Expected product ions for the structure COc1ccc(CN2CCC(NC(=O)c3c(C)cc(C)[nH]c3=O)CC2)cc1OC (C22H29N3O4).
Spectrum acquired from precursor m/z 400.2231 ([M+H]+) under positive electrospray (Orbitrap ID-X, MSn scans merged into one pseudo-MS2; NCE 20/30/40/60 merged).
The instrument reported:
intense: [151.0753]
moderate: [107.0491 400.2234 105.0335 79.0541 108.0569 135.0440 78.0463]
